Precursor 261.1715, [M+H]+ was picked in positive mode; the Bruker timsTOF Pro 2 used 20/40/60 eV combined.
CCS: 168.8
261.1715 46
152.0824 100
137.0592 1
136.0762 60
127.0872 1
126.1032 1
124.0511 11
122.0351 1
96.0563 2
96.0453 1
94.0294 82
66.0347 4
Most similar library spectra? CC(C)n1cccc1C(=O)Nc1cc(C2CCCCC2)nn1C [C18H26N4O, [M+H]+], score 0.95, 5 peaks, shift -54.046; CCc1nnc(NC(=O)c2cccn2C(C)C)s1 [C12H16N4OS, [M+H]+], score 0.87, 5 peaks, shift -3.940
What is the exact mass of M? 260.1637
Assigned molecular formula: C14H20N4O
Write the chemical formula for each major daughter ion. 152.0824 C7H10N3O+, 136.0762 C8H10NO+, 124.0511 C5H6N3O+, 94.0294 C5H4NO+, 66.0347 C4H4N+
Neutral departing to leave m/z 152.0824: C7H11N
Structure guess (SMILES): CCc1cc(NC(=O)c2cccn2C(C)C)n(C)n1
